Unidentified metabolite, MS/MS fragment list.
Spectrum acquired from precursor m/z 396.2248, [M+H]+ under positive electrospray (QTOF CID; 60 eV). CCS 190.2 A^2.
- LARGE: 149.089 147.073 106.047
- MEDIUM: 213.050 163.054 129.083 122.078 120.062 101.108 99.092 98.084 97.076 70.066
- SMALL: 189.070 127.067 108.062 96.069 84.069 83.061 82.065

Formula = C16H31F2N5O2S
Name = 1-(1-{[4-(2,2-difluoroethyl)piperazin-1-yl]sulfonyl}piperidin-4-yl)-4-methylpiperazine
Smiles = CN1CCN(C2CCN(S(=O)(=O)N3CCN(CC(F)F)CC3)CC2)CC1
